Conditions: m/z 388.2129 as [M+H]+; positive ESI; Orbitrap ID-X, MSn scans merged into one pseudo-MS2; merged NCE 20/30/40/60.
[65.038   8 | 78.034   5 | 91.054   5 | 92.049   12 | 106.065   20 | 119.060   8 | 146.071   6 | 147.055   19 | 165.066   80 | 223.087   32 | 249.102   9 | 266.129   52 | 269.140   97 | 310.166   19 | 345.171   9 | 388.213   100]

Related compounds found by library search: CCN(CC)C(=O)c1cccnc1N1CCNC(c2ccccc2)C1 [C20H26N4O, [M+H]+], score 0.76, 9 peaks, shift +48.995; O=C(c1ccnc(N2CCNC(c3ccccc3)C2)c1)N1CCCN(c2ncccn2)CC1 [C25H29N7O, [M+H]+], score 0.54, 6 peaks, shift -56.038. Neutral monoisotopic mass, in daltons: 387.2059. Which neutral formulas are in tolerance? C23H25N5O (-0.7 ppm), C14H31ClFN5O4 (+2.0 ppm), C11H28F2N9O2P (-4.0 ppm); 27 CHNOPSFCl formulas within 5 ppm. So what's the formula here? C23H25N5O. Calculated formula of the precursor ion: C23H26N5O+. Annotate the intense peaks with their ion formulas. 310.166 C17H20N5O+; 269.140 C15H17N4O+; 266.129 C16H16N3O+; 249.102 C16H13N2O+; 223.087 C14H11N2O+; 147.055 C8H7N2O+; 106.065 C7H8N+; 92.049 C6H6N+. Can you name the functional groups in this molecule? amide; secondary amine; benzene ring; pyridine; piperazine. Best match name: 2-(3-PHENYLPIPERAZIN-1-YL)-N-[2-(PYRIDIN-3-YL)ETHYL]PYRIDINE-3-CARBOXAMIDE. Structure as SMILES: c1ncccc1CCNC(=O)c1cccnc1N1CCNC(c2ccccc2)C1.
